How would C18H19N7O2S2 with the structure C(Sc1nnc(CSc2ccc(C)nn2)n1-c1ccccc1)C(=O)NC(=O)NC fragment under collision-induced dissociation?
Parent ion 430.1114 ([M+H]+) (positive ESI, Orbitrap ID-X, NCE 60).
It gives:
mz | Height | label
57.0444 | 19 | C2H5N2+
95.0487 | 16 | 
115.0498 | 69 | C4H7N2O2+
116.0491 | 12 | 
117.0569 | 26 | 
148.0211 | 100 | 
173.0165 | 37 | C9H5N2S+
174.0244 | 46 | C9H6N2S+
175.0322 | 27 | C9H7N2S+
189.0352 | 22 | C9H7N3S+
202.0431 | 98 | C10H8N3S+
230.0383 | 17 | C11H8N3OS+
